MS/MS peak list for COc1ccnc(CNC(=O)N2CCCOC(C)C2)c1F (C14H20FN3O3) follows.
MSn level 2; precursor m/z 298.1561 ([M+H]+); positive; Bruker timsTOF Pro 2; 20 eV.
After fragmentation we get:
dominant (> 30 %): m/z 183.057
intermediate (5–30 %): m/z 116.107, 140.051
minor (≤ 5 %): m/z 298.157
CCS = 169.0
